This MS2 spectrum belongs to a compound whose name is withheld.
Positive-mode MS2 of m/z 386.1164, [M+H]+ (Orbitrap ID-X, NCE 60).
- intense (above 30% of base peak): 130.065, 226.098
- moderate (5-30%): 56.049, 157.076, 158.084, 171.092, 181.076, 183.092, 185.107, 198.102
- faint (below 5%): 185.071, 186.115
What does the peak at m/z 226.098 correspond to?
C13H12N3O+
Suggest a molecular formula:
C19H19N3O4S
Q: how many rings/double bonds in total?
12
Candidate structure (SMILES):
c1(CS(=O)(=O)C2CN(C(=O)c3cc(-c4ccccc4)nn3C)C2)ccco1
